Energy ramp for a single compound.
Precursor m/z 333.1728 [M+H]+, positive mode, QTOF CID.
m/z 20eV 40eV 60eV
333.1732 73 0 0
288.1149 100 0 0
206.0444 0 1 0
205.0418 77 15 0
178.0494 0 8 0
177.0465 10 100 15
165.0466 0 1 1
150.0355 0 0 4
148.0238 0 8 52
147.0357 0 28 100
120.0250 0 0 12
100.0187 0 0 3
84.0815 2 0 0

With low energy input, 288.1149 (C15H15FN3O2+) is the prominent product ion; with high energy input, 147.0357 (C8H4FN2+) is.
Fragments: 288.1149 C15H15FN3O2+; 205.0418 C10H6FN2O2+; 177.0465 C9H6FN2O+; 147.0357 C8H4FN2+
Formula: C17H21FN4O2
Smiles: CN(C)C(CNC(=O)Cn1cnc2ccc(F)cc2c1=O)C1CC1
